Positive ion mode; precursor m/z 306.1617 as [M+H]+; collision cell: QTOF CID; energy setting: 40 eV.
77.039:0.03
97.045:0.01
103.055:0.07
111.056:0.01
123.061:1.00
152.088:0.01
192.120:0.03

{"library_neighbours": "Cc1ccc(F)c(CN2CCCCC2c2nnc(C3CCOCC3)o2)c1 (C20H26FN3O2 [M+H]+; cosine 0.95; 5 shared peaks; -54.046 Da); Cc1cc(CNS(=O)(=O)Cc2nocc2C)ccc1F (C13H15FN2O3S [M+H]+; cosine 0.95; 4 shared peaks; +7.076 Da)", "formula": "C16H20FN3O2", "rdbe": "8", "groups": "alcohol; tertiary amine; benzene ring; pyrrolidine; pyrazole; aryl fluoride", "smiles": "Cc1cccc(CN2CC(O)C(Oc3cnn(C)c3)C2)c1F"}
